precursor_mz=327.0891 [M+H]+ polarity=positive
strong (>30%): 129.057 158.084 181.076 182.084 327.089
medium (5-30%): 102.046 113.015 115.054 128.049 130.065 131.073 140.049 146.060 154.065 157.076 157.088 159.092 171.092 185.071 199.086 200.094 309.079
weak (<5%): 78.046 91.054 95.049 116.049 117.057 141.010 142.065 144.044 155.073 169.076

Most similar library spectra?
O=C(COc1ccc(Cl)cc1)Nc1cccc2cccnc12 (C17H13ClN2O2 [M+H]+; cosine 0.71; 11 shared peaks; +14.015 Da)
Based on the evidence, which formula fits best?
C18H15ClN2O2
What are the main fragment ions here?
182.084 C12H10N2+; 158.084 C10H10N2+; 129.057 C9H7N+
Which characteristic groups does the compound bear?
amide, benzene ring, pyridine, aryl chloride
Identify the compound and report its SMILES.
Cc1ccc2cccc(NC(=O)COc3ccccc3Cl)c2n1
Which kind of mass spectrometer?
Orbitrap ID-X, MSn scans merged into one pseudo-MS2
Collision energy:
merged NCE 20/30/40/60
